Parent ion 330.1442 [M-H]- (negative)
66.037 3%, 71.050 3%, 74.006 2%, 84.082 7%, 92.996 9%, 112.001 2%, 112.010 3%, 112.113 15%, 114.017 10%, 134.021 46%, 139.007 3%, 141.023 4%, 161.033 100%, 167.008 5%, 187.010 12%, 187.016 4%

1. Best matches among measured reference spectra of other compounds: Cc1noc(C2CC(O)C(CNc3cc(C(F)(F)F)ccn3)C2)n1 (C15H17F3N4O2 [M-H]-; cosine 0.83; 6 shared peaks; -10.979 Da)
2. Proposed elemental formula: C15H20F3N3O2
3. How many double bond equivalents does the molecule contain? 6
4. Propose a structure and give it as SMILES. CC(C)C1CN(C(=O)Nc2cc(C(F)(F)F)ccn2)CCCO1
5. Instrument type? Bruker timsTOF Pro 2
6. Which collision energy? 60 eV
7. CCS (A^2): 177.0
